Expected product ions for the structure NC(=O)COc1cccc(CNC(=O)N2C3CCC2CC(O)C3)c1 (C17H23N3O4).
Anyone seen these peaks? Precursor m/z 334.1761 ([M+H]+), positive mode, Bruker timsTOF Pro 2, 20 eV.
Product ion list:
Peak m/z, I, label
93.0701, 11, C7H9+
110.0967, 19, C7H12N+
128.1076, 87, C7H14NO+
136.0764, 7, C8H10NO+
154.0869, 54, C8H12NO2+
164.0709, 7, C9H10NO2+
316.1661, 11, C17H22N3O3+
334.1770, 100, C17H24N3O4+
CCS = 173.7
